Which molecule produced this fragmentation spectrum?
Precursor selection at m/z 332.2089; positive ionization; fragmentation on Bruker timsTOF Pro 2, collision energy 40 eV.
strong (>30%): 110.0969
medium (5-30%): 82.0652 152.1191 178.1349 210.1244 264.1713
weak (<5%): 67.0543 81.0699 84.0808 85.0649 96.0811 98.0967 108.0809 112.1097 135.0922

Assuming [M+H]+, subtracting the adduct gives 332.2089 - 1.0073 = 331.2016 Da for the neutral.
Accurate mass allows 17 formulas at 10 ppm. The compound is C17H25N5O2 (+2.4 ppm, 8 rings plus double bonds).
Breaking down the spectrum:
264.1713 C14H22N3O2+, loss of C3H4N2
210.1244 C10H16N3O2+, loss of C7H10N2
178.1349 C10H16N3+, loss of C7H10N2O2
152.1191 C8H14N3+, loss of C9H12N2O2
110.0969 C7H12N+, loss of C10H14N4O2
85.0649 C5H9O+, loss of C12H17N5O
82.0652 C5H8N+, loss of C12H18N4O2
Fragmentation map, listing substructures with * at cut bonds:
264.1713 *CC1CCCCN1Cc1noc(C2CCOCC2)n1
210.1244 *CCN(*)Cc1noc(C2CCOCC2)n1
178.1349 *CN1CCCCC1Cn1cccn1
110.0969 *CC1CCCCN1C*
Best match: c1cnn(CC2CCCCN2Cc2noc(C3CCOCC3)n2)c1 [C17H25N5O2]
